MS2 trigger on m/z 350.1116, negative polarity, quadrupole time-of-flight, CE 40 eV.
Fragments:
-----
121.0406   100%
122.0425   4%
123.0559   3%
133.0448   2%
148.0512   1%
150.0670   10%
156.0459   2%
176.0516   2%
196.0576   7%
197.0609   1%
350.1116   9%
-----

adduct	[M-H]-
formula	C17H16F3N3O2
groups	amide, benzene ring, pyrimidine, trifluoromethyl
smiles	O=C(CCc1ccccc1C(F)(F)F)N1CCc2nc[nH]c(=O)c2C1
